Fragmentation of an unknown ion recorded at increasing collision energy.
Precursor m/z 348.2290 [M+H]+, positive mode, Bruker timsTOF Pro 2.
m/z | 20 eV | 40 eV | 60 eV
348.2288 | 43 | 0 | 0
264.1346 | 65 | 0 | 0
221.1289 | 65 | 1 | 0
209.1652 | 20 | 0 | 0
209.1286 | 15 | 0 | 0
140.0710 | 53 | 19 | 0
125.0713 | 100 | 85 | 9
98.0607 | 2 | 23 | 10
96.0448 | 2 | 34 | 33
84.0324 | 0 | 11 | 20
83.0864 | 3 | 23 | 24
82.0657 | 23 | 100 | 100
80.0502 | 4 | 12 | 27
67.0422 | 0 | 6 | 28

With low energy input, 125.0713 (C6H9N2O+) is the prominent product ion; with high energy input, 82.0657 (C5H8N+) is.
Formula	C19H29N3O3
Smiles	C=C(C)C(C)(C)C(=O)N1CC2C(C1)C2NC(=O)CC(=O)NCC1CC1
